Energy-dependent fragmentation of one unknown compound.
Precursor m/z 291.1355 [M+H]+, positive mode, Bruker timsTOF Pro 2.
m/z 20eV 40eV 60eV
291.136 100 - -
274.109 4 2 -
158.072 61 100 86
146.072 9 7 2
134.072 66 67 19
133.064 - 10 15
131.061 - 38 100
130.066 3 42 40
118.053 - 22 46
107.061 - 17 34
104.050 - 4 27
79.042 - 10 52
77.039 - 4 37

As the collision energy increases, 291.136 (C16H15N6+) gives way to 131.061 (C8H7N2+) as the dominant ion.
- Formula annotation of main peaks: 158.072 C9H8N3+, 134.072 C7H8N3+, 133.064 C7H7N3+, 131.061 C8H7N2+, 118.053 C7H6N2+, 79.042 C5H5N+, 77.039 C6H5+
- What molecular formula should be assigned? C16H14N6
- Proposed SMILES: c1(NCc2c[nH]nc2-c2cccnc2)ccc2[nH]ncc2c1
